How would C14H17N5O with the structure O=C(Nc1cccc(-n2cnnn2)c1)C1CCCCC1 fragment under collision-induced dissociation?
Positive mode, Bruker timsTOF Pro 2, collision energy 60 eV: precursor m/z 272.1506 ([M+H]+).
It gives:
[65.0389 12]
[77.0382 9]
[80.0495 100]
[83.0858 70]
[90.0338 66]
[92.0495 23]
[93.0567 14]
[106.0528 6]
[107.0605 89]
[117.0450 91]
[133.0638 51]
[134.0715 89]
